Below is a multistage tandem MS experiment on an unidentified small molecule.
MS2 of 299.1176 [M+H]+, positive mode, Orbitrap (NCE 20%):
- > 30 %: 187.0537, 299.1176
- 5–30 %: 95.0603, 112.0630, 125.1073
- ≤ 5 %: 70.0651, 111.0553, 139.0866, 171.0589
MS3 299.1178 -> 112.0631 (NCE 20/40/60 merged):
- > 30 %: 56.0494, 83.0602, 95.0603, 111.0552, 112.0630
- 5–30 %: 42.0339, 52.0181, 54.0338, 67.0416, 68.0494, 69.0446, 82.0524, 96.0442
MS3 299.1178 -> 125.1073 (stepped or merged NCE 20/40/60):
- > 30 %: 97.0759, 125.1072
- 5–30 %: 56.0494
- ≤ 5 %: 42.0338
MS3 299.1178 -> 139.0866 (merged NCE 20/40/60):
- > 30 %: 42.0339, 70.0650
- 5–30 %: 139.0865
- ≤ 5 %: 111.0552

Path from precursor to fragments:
C12H19N4O3S+ -(C7H11N2O2S)-> C5H8N2O+
C12H19N4O3S+ -(C5H6N2O3S)-> C7H13N2+
Q: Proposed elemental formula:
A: C12H18N4O3S
Q: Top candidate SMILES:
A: CCn1nc(C)c(S(=O)(=O)NCCc2cnoc2)c1C
